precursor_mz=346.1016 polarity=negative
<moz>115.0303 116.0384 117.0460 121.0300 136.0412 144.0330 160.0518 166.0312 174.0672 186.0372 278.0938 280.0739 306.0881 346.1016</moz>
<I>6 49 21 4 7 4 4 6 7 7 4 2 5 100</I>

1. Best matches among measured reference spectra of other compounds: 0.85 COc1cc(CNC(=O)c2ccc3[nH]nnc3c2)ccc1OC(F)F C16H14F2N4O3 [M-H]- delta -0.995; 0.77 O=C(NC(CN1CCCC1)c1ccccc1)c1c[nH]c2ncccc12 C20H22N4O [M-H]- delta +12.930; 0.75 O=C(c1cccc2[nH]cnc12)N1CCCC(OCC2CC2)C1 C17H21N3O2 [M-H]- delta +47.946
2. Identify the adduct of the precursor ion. [M-H]-
3. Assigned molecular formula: C17H15F2N3O3
4. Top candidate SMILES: c1cc2[nH]cnc2cc1C(=O)NCc1ccc(OC(F)F)c(OC)c1
5. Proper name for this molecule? N-{[4-(difluoromethoxy)-3-methoxyphenyl]methyl}-1H-1,3-benzodiazole-5-carboxamide
6. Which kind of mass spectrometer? Bruker timsTOF Pro 2
7. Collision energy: 20/40/60 eV combined
8. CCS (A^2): 183.2
